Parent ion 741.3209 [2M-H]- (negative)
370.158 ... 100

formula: C20H22FN3O3
instrument: Bruker timsTOF Pro 2
collision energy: 60 eV
ccs: 268.5
